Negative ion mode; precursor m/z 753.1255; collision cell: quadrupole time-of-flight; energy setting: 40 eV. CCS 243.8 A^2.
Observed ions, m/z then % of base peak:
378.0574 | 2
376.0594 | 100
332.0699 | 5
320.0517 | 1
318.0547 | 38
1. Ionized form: [2M-H]-
2. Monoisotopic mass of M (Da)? 377.0666
3. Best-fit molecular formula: C18H16ClNO6
4. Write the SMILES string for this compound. c1ccc(OCC(=O)O)cc1CNC(=O)c1cc(Cl)c2c(c1)OCCO2
